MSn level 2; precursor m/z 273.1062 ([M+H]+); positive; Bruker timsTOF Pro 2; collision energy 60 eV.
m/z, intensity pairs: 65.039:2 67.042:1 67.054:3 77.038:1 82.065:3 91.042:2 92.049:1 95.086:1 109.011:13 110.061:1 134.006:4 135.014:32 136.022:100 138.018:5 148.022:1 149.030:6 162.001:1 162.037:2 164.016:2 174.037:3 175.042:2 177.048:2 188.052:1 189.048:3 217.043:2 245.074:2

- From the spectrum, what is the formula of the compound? C15H16N2OS
- Rings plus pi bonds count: 9
- SMILES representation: O=C(c1cc2ccncc2s1)N1CCC2(CCC2)C1
